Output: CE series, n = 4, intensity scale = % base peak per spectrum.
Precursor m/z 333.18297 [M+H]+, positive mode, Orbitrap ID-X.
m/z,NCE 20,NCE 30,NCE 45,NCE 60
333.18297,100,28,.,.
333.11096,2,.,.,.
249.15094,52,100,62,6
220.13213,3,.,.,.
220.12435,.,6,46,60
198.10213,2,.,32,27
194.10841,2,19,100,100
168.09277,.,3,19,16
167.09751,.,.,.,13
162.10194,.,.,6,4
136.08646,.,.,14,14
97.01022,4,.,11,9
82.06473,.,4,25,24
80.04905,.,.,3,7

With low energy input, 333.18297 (C16H22FN6O+) is the prominent product ion; with high energy input, 194.10841 (C10H13FN3+) is.
{"fragments": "249.15094 C13H18FN4+; 220.12435 C12H15FN3+; 198.10213 C12H12N3+; 194.10841 C10H13FN3+; 168.09277 C8H11FN3+; 136.08646 C7H10N3+; 82.06473 C5H8N+", "formula": "C16H21FN6O", "name": "2-cyclopropyl-5-fluoro-4-methyl-6-{4-[(5-methyl-1,3,4-oxadiazol-2-yl)methyl]piperazin-1-yl}pyrimidine", "smiles": "Cc1nnc(CN2CCN(c3nc(C4CC4)nc(C)c3F)CC2)o1"}
